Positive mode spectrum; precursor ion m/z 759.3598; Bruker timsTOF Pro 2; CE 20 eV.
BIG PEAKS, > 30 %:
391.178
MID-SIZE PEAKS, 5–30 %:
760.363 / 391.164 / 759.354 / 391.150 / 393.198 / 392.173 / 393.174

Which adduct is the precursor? [2M+Na]+
Composition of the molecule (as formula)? C20H24N4O3
